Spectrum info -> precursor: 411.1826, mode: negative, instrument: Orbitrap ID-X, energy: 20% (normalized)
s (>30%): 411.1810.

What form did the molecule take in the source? [M-H]-
State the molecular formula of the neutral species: C25H24N4O2
Precursor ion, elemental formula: C25H23N4O2-
